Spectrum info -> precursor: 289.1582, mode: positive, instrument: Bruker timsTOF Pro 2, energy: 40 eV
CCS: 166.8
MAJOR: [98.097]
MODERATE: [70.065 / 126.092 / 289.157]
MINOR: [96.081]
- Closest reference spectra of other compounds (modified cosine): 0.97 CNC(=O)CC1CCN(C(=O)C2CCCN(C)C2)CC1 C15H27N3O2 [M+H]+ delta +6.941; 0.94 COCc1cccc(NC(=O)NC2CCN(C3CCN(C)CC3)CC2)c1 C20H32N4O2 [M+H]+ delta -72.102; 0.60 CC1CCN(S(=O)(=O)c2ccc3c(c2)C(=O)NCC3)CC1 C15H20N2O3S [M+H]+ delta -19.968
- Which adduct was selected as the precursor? [M+H]+
- Possible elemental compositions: C13H24N2O3S (+0.6 ppm), C15H25ClO3 (+5.9 ppm), C10H23ClF2N4O (-6.7 ppm), C11H23F3N2OS (+9.0 ppm), C15H22F2O3 (-9.6 ppm); 20 CHNOPSFCl formulas within 10 ppm
- Which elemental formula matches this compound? C13H24N2O3S
- Structural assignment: CN1CCCC(C(=O)N2CCS(=O)(=O)C(C)(C)C2)C1
